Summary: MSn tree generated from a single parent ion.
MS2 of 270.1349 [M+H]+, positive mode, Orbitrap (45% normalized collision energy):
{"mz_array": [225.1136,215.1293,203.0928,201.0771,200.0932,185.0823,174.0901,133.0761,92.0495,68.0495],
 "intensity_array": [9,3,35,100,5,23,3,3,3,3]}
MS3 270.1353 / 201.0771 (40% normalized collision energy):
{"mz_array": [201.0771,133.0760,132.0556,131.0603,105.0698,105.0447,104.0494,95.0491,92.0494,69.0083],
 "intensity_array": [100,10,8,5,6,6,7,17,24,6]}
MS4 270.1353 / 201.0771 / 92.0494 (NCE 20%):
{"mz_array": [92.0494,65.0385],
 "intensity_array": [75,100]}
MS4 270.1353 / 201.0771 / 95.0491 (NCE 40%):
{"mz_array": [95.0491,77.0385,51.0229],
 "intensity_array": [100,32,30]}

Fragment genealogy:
C14H16N5O+, minus C4H7N gives C10H9N4O+
Q: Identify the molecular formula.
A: C14H15N5O
Q: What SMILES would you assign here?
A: N(C(=O)C(C)(C)C#N)c1nc(C)n(-c2ccccc2)n1
